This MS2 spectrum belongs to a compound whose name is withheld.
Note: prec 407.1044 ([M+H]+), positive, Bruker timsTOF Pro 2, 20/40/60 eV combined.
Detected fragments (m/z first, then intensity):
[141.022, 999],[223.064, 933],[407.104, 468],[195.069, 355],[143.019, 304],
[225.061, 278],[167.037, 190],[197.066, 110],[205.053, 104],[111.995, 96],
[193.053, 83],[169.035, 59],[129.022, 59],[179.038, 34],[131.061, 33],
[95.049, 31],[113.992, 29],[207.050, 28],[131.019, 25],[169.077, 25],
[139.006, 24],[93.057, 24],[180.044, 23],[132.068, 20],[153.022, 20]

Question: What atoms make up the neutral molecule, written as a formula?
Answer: C19H20Cl2N4O2
Question: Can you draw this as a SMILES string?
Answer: CC(=O)Nc1cc(NC(=O)C2CCN(c3ccc(Cl)cn3)CC2)ccc1Cl
